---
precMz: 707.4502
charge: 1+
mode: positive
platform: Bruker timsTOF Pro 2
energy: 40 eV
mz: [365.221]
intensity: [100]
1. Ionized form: [2M+Na]+
2. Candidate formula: C21H30N2O2
